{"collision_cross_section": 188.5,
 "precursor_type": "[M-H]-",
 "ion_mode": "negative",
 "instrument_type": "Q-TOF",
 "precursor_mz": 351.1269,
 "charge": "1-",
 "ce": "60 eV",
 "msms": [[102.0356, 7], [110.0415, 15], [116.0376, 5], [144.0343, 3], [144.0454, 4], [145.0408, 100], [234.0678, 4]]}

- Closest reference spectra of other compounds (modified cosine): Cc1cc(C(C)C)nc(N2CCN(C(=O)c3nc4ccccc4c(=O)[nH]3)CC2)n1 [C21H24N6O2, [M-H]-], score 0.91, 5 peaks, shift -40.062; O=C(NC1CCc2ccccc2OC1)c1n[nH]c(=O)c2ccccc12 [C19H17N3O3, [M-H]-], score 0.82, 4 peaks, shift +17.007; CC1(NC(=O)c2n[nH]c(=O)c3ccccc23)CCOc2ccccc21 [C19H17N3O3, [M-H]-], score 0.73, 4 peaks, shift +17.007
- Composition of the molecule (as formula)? C19H17FN4O2
- Product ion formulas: 145.0408 C8H5N2O-, 116.0376 C7H4N2-, 110.0415 C6H5FN-
- To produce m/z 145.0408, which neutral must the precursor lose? C11H11FN2O
- Structure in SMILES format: O=C(c1nc2ccccc2c(=O)[nH]1)N1CCN(c2ccccc2F)CC1
